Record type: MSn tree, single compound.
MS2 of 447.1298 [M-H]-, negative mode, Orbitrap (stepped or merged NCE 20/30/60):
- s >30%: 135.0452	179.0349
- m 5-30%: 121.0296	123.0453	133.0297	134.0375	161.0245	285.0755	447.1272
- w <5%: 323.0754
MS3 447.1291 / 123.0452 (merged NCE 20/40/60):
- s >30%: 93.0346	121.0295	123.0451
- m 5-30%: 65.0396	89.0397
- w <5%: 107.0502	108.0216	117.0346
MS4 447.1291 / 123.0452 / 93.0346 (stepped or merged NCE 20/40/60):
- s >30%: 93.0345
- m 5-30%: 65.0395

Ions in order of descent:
C22H23O10-, minus C15H16O8 gives C7H7O2-, minus CH2O gives C6H5O-
{"formula": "C22H24O10", "class": "Organic oxygen compounds > Organooxygen compounds > Carbohydrates and carbohydrate conjugates", "np_class": "Shikimates and Phenylpropanoids > Phenylpropanoids (C6-C3)", "smiles": "O=C(C=Cc1ccc(O)c(O)c1)OCc1ccccc1OC1OC(CO)C(O)C(O)C1O", "name": "populoside"}
